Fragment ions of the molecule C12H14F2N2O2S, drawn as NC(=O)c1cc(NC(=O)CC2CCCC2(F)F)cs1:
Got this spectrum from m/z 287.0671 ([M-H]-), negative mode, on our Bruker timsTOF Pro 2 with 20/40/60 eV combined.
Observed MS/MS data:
strong (>30%): 267.0610
medium (5-30%): 125.0411 141.0134 166.9922 204.0492 247.0550 287.0669
weak (<5%): 123.9859
CCS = 166.2
